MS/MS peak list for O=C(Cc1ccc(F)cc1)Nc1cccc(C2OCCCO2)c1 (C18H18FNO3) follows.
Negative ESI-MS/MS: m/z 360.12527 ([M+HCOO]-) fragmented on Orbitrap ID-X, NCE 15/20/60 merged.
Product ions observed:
strong (>30%): 44.99761 [CHO2-] 314.11969 [C18H17FNO3-]
medium (5-30%): 109.04520
weak (<5%): 135.02428
